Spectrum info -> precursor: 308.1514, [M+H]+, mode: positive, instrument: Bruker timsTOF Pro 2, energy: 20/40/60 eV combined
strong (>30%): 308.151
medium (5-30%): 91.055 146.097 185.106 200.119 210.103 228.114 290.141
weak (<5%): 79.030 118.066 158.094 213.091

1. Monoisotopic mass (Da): 307.1433
2. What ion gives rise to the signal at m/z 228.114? C13H14N3O+
3. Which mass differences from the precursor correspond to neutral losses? H2O (water) to 290.141
4. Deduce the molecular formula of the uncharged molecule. C17H17N5O
5. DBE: 12
6. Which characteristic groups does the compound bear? amide, benzene ring, pyrazole
7. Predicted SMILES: CCc1c(NC(=O)c2cnccn2)cnn1-c1ccccc1C
